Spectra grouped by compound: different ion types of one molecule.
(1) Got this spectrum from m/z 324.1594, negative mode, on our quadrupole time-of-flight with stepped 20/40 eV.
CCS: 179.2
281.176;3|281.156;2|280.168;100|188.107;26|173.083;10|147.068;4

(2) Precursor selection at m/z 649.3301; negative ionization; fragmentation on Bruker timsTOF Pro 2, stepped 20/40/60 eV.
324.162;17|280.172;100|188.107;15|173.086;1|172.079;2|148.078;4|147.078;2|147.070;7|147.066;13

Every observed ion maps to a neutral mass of 325.1667 from 324.1594 as [M-H]-, 325.1687 from 649.3301 as [2M-H]-.
From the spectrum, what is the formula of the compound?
C20H23NO3
Note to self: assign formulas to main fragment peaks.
from the [M-H]- precursor, 280.168 C19H22NO-; 188.107 C12H14NO-; 173.083 C11H11NO-; 147.068 C9H9NO-
Name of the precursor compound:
2-{3-[methyl(2-methyl-1-phenylpropyl)carbamoyl]phenyl}acetic acid
Suggested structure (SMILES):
CC(C)C(c1ccccc1)N(C)C(=O)c1cccc(CC(=O)O)c1
